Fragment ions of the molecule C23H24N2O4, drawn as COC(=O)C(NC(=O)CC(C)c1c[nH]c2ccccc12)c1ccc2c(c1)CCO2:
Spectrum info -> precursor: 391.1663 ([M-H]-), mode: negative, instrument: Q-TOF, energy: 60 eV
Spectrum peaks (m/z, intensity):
over 30%: [142.0668 [C10H8N-]; 144.0453 [C9H6NO-]; 216.0675 [C12H10NO3-]]
5 to 30%: [116.0518 [C8H6N-]; 119.0502 [C8H7O-]; 146.0615 [C9H8NO-]; 174.0566 [C10H8NO2-]]
Ion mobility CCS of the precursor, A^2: 200.5
